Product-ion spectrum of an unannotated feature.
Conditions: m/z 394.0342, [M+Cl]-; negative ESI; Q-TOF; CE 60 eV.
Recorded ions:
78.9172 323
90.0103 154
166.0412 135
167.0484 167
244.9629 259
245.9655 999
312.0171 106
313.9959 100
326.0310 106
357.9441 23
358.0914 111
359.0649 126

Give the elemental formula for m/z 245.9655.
C10H5BrN3-
Provide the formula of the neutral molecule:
C17H18BrN3O
Which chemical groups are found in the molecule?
nitrile; benzene ring; pyridine; aryl bromide
SMILES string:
CC1(C)CC(Nc2c(C#N)cnc3c(Br)cccc23)CCO1
